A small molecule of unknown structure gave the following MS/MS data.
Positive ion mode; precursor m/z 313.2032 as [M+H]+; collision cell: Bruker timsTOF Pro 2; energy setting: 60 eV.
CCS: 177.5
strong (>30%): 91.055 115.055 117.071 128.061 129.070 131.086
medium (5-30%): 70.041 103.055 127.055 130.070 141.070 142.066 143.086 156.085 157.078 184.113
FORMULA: C18H24N4O
SMILES: CCn1nncc1C(=O)NCC1CCC(C)(C)c2ccccc21
